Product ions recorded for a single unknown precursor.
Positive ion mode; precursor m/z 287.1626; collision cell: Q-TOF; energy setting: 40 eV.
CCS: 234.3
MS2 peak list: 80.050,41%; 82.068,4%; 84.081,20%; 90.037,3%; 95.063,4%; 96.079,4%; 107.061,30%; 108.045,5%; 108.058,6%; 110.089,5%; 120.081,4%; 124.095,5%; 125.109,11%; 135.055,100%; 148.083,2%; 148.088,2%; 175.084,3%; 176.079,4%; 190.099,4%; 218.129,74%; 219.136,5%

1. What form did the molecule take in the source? [M+H]+
2. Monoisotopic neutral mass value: 286.1542
3. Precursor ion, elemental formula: C14H19N6O+
4. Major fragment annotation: 219.136 C10H15N6+, 218.129 C12H16N3O+, 135.055 C7H7N2O+, 108.058 C5H6N3+, 108.045 C6H6NO+, 107.061 C6H7N2+, 84.081 C5H10N+, 80.050 C5H6N+
5. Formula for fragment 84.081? C5H10N+
6. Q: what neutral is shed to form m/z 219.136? C4H4O
7. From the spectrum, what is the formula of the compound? C14H18N6O
8. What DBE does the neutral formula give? 9
9. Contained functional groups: amide, pyrrolidine, pyrazole
10. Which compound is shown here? 1-{[(2S)-1-(3-cyclopropyl-1H-pyrazole-4-carbonyl)pyrrolidin-2-yl]methyl}-1H-1,2,3-triazole
11. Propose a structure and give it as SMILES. C1CC1c1n[nH]cc1C(=O)N1CCCC1Cn1ccnn1
